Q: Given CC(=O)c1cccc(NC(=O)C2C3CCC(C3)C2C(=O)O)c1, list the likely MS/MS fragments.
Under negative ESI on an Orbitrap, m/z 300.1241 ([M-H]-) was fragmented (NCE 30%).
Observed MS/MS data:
Intense (over 30%) at m/z 165.055 / 134.060.
Moderate (5 to 30%) at m/z 300.123 / 282.113 / 256.133.
